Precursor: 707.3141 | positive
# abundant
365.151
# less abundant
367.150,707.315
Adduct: [2M+Na]+
Formula: C16H26N2O4S
Instrument: Bruker timsTOF Pro 2
Collision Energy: 20 eV
Ccs: 263.9
